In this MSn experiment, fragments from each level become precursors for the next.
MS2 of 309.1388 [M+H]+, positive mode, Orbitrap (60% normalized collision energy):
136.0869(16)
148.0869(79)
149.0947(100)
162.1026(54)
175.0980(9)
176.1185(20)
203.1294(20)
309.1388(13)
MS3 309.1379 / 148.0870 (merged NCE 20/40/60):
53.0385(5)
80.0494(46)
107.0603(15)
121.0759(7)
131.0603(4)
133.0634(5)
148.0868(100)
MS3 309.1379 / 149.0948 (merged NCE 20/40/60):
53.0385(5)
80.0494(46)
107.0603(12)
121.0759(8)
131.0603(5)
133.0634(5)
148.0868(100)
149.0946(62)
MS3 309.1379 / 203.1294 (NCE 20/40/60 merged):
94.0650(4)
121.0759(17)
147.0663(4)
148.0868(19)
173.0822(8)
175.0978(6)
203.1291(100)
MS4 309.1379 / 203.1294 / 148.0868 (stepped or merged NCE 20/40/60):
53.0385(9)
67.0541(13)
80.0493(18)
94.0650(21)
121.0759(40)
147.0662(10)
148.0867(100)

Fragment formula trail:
C14H21N4O2S+, minus C6H11NO2S gives C8H10N3+
C14H21N4O2S+, minus C6H10NO2S gives C8H11N3+
C14H21N4O2S+, minus C3H6O2S gives C11H15N4+, minus C3H5N gives C8H10N3+
Give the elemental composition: C14H20N4O2S. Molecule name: 1-{5H,6H,7H-cyclopenta[d]pyrimidin-4-yl}-4-(cyclopropanesulfonyl)piperazine. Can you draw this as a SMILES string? O=S(=O)(C1CC1)N1CCN(c2ncnc3c2CCC3)CC1.
